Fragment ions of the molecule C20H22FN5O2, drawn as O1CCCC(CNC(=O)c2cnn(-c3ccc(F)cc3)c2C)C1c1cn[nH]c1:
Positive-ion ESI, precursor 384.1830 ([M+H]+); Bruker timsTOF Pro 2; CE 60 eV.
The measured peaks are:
80.0501	105
81.0452	340	C4H5N2+
94.0658	211
95.0298	81	C6H4F+
107.0607	115	C6H7N2+
121.0773	152
134.0411	103
136.0568	444
148.0568	267
153.1032	125
175.0674	161	C10H8FN2+
203.0620	999	C11H8FN2O+
